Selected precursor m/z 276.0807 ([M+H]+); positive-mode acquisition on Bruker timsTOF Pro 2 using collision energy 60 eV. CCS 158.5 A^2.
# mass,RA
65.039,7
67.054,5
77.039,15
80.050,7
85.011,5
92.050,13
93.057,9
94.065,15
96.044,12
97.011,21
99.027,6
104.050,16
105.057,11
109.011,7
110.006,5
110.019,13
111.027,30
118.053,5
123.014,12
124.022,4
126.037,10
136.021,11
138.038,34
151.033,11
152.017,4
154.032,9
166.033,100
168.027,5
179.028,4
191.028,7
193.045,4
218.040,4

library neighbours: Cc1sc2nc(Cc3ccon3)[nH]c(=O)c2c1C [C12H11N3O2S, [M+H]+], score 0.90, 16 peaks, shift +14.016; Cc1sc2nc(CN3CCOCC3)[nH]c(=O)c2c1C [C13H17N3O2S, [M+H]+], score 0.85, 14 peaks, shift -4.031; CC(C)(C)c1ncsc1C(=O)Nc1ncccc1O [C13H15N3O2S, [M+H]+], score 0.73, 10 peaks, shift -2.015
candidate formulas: C13H13N3O2S (+2.1 ppm), C10H11F6NO (-3.9 ppm), C15H14ClNO2 (+7.7 ppm); 33 CHNOPSFCl formulas within 10 ppm
formula: C13H13N3O2S
fragments: 191.028 C9H7N2OS+, 179.028 C8H7N2OS+, 151.033 C7H7N2S+, 96.044 C5H6NO+, 80.050 C5H6N+
smiles: Cc1cc(Cc2nc3sc(C)c(C)c3c(=O)[nH]2)no1
